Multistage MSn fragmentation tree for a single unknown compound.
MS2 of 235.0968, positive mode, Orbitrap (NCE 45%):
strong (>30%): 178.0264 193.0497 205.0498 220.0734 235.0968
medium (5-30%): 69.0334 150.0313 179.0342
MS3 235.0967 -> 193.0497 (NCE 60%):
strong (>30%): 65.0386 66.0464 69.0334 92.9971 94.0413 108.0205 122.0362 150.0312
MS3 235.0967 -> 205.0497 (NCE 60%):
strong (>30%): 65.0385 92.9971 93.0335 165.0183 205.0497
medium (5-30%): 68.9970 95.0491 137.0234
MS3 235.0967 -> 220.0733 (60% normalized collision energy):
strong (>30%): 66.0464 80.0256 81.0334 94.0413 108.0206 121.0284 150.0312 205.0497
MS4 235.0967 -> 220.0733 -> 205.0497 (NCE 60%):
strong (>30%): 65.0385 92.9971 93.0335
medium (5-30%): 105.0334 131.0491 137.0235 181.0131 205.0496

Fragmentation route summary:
C13H15O4+ -(C3H6)-> C10H9O4+
C13H15O4+ -(C2H6)-> C11H9O4+
C13H15O4+ -(CH3)-> C12H12O4+ -(CH3)-> C11H9O4+
Which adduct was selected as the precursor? [M+H]+
State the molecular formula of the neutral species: C13H14O4
Can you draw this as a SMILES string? COc1cc2c(c3c1C(=O)CC(C)O3)CCO2
Chemical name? Antibiotic LL-D253gamma
